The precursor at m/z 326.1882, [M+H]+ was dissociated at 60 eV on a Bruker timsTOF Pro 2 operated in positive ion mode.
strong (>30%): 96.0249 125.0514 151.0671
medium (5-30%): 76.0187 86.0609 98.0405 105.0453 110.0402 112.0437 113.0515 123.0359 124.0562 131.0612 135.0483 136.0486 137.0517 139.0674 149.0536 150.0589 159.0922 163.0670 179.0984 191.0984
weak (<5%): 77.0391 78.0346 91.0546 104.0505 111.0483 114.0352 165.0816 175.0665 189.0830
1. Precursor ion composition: C16H25FN3O3+
2. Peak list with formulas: 151.0671 C8H8FN2+; 125.0514 C6H6FN2+; 96.0249 C5H3FN+
3. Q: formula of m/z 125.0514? C6H6FN2+
4. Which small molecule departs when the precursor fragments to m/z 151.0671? C8H17NO3
5. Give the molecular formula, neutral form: C16H24FN3O3
6. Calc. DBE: 6
7. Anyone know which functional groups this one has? amide; aniline nitrogen; pyridine; morpholine; aryl fluoride
8. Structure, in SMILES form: CN(C)C(=O)COCC1CN(c2ncccc2F)CC(C)(C)O1
9. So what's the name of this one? 2-{[4-(3-fluoropyridin-2-yl)-6,6-dimethylmorpholin-2-yl]methoxy}-N,N-dimethylacetamide
